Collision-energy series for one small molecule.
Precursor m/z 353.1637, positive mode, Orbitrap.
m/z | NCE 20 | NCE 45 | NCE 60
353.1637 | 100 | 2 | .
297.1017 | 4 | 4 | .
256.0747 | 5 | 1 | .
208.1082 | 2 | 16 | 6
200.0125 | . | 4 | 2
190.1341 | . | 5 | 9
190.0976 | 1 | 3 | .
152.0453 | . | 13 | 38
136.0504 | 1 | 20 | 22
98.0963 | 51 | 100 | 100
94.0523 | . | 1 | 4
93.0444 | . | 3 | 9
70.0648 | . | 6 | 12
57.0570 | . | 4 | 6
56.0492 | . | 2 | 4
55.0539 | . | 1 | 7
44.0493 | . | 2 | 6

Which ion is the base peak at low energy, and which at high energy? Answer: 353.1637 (C16H25N4O3S+) and 98.0963 (C6H12N+), respectively.
In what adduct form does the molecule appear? [M+H]+. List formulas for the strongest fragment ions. 136.0504 C6H6N3O+; 98.0963 C6H12N+; 70.0648 C4H8N+. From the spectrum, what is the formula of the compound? C16H24N4O3S. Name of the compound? 6-(AZEPANE-1-SULFONYL)-2-BUTYL-2H,3H-[1,2,4]TRIAZOLO[4,3-A]PYRIDIN-3-ONE. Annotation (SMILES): CCCCn1nc2ccc(S(=O)(=O)N3CCCCCC3)cn2c1=O.
